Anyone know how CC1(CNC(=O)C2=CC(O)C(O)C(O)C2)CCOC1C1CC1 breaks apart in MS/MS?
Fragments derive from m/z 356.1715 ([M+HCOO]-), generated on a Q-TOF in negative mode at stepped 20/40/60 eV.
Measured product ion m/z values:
WEAK (≤ 5 %):
81.034 [C5H5O-], 148.041 [C8H6NO2-], 238.146 [C13H20NO3-]
MEDIUM (5–30 %):
93.035 [C6H5O-], 266.141 [C14H20NO4-]
STRONG (> 30 %):
111.045 [C6H7O2-], 236.129 [C13H18NO3-], 264.161 [C15H22NO3-], 274.145 [C16H20NO3-], 292.155 [C16H22NO4-], 310.166 [C16H24NO5-], 356.171
